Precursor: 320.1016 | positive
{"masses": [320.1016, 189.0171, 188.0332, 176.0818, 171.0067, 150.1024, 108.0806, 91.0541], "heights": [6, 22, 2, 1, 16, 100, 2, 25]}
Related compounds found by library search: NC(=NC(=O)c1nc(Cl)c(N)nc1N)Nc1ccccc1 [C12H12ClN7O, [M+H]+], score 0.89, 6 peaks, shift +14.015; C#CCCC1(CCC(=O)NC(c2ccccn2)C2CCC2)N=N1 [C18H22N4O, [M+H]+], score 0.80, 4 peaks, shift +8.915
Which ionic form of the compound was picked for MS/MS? [M+H]+
Which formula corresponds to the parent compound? C13H14ClN7O
Fragment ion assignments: 171.0067 C5H4ClN4O+; 150.1024 C8H12N3+; 91.0541 C7H7+
Diagnostic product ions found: 91.0541 = benzyl/tropylium
Compound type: Diazines / Pyrazines
Which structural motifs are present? amide; guanidine; benzene ring; aryl chloride
Annotation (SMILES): NC(=NCc1ccccc1)NC(=O)c1nc(Cl)c(N)nc1N
Identify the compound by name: Benzamil
MS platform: Orbitrap ID-X
Energy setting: 30% (normalized)
